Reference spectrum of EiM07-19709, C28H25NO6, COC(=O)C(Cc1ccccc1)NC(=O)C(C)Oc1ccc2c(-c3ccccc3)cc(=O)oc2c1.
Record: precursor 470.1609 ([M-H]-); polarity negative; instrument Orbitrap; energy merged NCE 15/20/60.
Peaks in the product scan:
m/e: 61.9877; 193.0650; 209.0598; 237.0548; 347.0793; 398.1393
rel. int.: 4.4; 6.8; 2.9; 100.0; 5.0; 2.3
annotation: -; C14H9O-; C14H9O2-; C15H9O3-; C20H13NO5-; C25H20NO4-
